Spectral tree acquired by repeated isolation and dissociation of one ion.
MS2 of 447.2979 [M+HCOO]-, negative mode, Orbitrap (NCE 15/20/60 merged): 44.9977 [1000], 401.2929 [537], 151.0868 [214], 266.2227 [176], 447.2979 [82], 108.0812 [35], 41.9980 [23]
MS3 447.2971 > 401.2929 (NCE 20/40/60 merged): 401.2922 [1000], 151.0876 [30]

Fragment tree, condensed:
C24H39N4O4- -(CH2O2)-> C23H37N4O2-
Formula: C23H38N4O2
Smiles: Cc1[nH]c(C(=O)N2CCC(CC(=O)NCCN3CCCCCC3)CC2)c(C)c1C
